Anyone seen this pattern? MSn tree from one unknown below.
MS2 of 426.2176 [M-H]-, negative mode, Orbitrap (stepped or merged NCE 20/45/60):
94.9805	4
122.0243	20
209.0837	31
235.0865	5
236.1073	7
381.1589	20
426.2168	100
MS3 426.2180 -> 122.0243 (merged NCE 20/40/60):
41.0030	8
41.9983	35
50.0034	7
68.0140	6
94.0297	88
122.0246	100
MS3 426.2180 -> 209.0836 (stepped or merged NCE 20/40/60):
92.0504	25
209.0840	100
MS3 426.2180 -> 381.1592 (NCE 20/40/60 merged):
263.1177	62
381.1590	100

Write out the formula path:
C27H28N3O2- -(C13H17N2O)-> C14H11NO-
C27H28N3O2- -(C2H7N)-> C25H21N2O2-
Formula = C27H29N3O2
Smiles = C1CCC(N(C)C)c2ccccc2N1C(=O)c1ccc(NC(=O)c2ccccc2C)cc1
Name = Mozavaptan
